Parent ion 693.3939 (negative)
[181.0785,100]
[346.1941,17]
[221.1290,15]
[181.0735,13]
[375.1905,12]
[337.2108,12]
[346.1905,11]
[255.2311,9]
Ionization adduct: [2M-H]-. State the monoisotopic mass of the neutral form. 347.2009. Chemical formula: C19H26FN3O2. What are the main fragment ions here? 346.1941 C19H25FN3O2-; 221.1290 C12H17N2O2-; 181.0785 C9H10FN2O-. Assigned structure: c1(NC(=O)CNC(=O)NC(C)C2CC3CCC2C3)cc(F)ccc1C. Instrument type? Bruker timsTOF Pro 2. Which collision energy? 40 eV. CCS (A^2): 261.5.
